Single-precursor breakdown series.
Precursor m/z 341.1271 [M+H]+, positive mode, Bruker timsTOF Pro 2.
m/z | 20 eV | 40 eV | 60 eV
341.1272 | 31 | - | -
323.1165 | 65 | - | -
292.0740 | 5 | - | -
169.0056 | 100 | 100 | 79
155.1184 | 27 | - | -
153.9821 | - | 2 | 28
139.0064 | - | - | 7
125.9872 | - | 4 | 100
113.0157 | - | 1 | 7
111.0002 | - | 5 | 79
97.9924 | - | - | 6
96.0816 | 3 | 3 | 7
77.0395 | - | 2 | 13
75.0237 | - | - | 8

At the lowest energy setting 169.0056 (C8H6ClO2+) is the base peak; at the highest, 125.9872 (C6H3ClO+) is.
1. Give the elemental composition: C16H21ClN2O4
2. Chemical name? 2-[1-(5-chloro-2-methoxybenzoyl)-3-hydroxypiperidin-3-yl]-N-methylacetamide
3. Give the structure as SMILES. CNC(=O)CC1(O)CCCN(C(=O)c2cc(Cl)ccc2OC)C1
